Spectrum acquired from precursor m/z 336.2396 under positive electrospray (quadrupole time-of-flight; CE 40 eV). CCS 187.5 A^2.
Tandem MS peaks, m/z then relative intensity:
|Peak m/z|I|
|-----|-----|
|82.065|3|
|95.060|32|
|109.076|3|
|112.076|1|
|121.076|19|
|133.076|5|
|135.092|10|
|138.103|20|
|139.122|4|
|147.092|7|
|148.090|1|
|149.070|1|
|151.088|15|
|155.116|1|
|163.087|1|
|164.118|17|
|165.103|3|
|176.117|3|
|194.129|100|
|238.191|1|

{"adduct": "[M+H]+", "formula": "C17H29N5O2", "smiles": "CN1CCN(C(=O)CCN2CC(CO)C(c3cnn(C)c3)C2)CC1"}
